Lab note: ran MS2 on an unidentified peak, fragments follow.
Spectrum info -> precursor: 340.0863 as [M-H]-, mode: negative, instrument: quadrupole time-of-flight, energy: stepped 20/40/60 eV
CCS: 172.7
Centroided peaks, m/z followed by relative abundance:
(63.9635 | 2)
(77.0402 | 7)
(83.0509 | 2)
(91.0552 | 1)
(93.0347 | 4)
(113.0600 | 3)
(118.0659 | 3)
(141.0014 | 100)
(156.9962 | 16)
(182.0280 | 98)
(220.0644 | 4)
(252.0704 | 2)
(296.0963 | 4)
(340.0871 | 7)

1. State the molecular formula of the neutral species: C15H19NO6S
2. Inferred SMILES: O=C(O)c1ccccc1S(=O)(=O)N1CCOC2(CCOCC2)C1
